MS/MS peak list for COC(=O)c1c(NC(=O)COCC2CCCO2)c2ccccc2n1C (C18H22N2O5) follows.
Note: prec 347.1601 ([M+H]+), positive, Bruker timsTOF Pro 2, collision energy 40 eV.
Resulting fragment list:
strong (>30%): 185.072
medium (5-30%): 157.077 213.067
weak (<5%): 85.066 142.054 169.077
CCS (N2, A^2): 181.4
